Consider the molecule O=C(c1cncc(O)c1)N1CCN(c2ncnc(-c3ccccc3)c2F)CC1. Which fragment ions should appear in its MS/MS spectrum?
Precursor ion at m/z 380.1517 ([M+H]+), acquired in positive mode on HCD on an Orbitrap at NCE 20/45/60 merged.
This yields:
ProductMz: 94.0284,112.0390,122.0234,165.0659,191.0815,216.0935,259.1356,380.1513
rel_int: 0.28,0.20,0.71,0.02,0.20,0.05,0.17,1.00
ann: C5H4NO+,-,C6H4NO2+,C8H9N2O2+,C10H11N2O2+,C12H11FN3+,C14H16FN4+,C20H19FN5O2+
